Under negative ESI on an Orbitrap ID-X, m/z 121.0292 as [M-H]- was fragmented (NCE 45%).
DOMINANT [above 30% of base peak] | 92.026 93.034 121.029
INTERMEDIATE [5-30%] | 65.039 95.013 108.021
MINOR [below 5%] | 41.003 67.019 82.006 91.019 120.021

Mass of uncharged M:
122.0368
Possible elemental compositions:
C7H6O2 (-2.5 ppm), C2H7ClN4 (+4.5 ppm)
Which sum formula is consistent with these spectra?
C7H6O2
To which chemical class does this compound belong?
Organooxygen compounds / Carbonyl compounds
What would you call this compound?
3-hydroxybenzaldehyde
Resolved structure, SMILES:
c1ccc(C=O)cc1O
